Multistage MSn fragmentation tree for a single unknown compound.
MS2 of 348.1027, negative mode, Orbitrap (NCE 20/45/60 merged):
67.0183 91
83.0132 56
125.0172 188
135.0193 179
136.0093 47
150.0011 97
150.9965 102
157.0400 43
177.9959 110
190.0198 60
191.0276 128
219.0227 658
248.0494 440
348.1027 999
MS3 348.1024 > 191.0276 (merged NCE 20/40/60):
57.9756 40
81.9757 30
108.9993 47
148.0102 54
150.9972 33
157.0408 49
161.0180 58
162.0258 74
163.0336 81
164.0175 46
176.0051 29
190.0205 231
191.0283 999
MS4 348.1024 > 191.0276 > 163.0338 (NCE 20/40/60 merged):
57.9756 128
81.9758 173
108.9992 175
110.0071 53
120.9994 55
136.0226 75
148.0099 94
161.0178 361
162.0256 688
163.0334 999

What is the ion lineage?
C16H18N3O4S- -(C7H11NO3)-> C9H7N2OS- -(CO)-> C8H7N2S-
Q: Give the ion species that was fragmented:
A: [M-H]-
Q: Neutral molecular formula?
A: C16H19N3O4S
Q: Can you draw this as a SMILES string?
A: C(=O)(OC(C)(C)C)N1CCc2nc(NC(=O)c3ccoc3)sc2C1
